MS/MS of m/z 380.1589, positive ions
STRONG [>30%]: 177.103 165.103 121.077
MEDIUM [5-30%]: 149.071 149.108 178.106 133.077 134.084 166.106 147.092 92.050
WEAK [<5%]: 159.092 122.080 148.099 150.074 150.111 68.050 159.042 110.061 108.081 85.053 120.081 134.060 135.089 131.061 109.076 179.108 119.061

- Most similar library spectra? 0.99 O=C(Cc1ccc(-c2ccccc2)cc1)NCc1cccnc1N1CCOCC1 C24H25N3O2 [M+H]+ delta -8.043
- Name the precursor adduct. [M+H]+
- Based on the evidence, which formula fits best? C19H20F3N3O2
- The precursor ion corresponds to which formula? C19H21F3N3O2+
- Canonical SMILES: O=C(Cc1cccc(C(F)(F)F)c1)NCc1cccnc1N1CCOCC1
- Name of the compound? N-{[2-(morpholin-4-yl)pyridin-3-yl]methyl}-2-[3-(trifluoromethyl)phenyl]acetamide
- Which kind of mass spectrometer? Bruker timsTOF Pro 2
- Collision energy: 40 eV
- Collision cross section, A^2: 181.7
